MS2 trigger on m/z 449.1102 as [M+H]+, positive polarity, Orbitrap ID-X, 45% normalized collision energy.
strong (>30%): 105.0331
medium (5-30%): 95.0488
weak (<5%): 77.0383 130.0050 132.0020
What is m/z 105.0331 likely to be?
C7H5O+
Which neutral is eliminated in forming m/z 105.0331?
C16H16N4OS2
What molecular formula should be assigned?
C23H20N4O2S2
Inferred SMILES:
COc1ccc(-c2c(C)sc(=NC(=O)c3ccccc3)n2-c2cnc(SC)nc2)cc1
Putative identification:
N-(4-(4-methoxyphenyl)-5-methyl-3-[2-(methylsulfanyl)-5-pyrimidinyl]-1,3-thiazol-2(3H)-ylidene)benzamide
